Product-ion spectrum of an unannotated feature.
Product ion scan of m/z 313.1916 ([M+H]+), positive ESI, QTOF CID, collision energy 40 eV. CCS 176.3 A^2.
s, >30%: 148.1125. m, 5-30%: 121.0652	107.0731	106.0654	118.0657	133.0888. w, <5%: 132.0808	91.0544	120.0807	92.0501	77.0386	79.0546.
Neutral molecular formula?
C19H24N2O2
Elucidated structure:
CC(C)C(NC(=O)Cc1cccc(OC)c1)c1ncccc1C
